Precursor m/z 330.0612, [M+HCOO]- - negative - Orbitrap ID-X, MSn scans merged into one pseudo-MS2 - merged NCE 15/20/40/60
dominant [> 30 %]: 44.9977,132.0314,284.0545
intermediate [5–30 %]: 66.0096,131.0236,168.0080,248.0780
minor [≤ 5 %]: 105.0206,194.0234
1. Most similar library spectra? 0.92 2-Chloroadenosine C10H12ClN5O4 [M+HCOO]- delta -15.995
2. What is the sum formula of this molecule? C10H12ClN5O3
3. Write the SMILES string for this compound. Nc1nc(Cl)nc2c1ncn2C1CC(O)C(CO)O1
4. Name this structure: Cladribine
